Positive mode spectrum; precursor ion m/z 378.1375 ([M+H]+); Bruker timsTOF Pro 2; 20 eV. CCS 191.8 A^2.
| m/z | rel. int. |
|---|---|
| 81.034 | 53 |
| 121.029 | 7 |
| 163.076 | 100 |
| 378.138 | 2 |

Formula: C19H23NO5S
Fragments: 163.076 C10H11O2+; 121.029 C7H5O2+; 81.034 C5H5O+
Groups: amide, sulfone, benzene ring, furan
Smiles: CCCOc1ccc(C(=O)N(Cc2ccco2)C2CCS(=O)(=O)C2)cc1
